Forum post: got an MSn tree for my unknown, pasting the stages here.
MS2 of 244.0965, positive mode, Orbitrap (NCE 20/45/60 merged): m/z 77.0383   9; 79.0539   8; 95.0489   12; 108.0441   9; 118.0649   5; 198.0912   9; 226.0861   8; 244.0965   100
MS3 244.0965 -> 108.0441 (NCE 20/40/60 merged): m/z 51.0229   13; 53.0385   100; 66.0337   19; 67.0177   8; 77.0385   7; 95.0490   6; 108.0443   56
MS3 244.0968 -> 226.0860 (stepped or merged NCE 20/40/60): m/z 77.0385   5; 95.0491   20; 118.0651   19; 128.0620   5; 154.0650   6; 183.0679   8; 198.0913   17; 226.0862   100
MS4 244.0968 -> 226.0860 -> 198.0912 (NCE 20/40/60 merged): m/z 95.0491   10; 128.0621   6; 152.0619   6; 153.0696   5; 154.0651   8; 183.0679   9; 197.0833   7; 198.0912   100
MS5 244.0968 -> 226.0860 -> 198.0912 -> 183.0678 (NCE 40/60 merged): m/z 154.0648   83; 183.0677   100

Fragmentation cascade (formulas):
C14H14NO3+ -(C8H8O2)-> C6H6NO+
C14H14NO3+ -(H2O)-> C14H12NO2+ -(CO)-> C13H12NO+ -(CH3)-> C12H9NO+
Adduct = [M+H]+
Formula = C14H13NO3
Smiles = O=C(O)c1c(C)cc(=O)n(-c2ccccc2)c1C
